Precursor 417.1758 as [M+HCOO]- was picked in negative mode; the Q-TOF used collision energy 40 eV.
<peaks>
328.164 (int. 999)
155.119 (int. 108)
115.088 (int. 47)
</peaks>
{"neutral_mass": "372.1773", "formula": "C17H23F3N4O2", "precursor_ion": "C18H24F3N4O4-", "rdbe": "7", "groups": "amide; aniline nitrogen; urea; benzene ring; pyrrolidine; trifluoromethyl", "smiles": "CCCC(NC(N)=O)C(=O)NC1CCN(c2ccccc2C(F)(F)F)C1"}
